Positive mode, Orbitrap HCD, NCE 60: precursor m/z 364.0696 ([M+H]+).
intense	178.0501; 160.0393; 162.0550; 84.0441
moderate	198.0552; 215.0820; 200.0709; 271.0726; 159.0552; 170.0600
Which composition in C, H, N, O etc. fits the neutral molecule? C16H14ClN3O5
Identified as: TNF-alpha-IN-1
What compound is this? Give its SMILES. O=C(CCl)NCc1cccc2c1C(=O)N(C1CCC(=O)NC1=O)C2=O
